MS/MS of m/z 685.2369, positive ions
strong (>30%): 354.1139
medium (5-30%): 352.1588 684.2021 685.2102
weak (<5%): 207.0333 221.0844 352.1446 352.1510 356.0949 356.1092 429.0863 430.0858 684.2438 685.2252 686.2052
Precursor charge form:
[2M+Na]+
What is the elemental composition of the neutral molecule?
C18H21NO3S
Fragment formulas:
354.1139 C18H21NNaO3S+
MS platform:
Bruker timsTOF Pro 2
Energy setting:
20 eV
Collision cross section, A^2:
240.4
